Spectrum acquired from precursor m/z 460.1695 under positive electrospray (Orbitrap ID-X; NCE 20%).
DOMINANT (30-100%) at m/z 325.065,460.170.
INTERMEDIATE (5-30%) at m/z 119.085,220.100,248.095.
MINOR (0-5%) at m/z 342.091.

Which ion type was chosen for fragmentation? [M+H]+
Neutral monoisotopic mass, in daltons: 459.1617
Determine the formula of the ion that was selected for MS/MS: C26H26N3O3S+
Calculated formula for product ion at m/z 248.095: C16H12N2O+
Assigned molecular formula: C26H25N3O3S
What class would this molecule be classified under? Quinolines and derivatives / Phenylquinolines
Functional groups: amide; sulfonamide; benzene ring; pyridine
Best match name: Pavinetant
Structure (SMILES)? CCC(NC(=O)c1c(NS(C)(=O)=O)c(-c2ccccc2)nc2ccccc12)c1ccccc1
